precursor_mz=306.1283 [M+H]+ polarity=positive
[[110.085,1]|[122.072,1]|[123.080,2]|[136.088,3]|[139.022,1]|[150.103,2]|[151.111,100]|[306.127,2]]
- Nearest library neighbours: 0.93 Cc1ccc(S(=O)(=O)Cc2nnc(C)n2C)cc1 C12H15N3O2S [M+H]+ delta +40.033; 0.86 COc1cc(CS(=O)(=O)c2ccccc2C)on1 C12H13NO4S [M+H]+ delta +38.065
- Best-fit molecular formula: C15H19N3O2S
- Formula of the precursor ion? C15H20N3O2S+
- Report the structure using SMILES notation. COc1ccc(S(=O)Cc2nnc(C3CCC3)n2C)cc1
- Instrument: Bruker timsTOF Pro 2
- CE: 20 eV
- CCS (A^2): 167.2
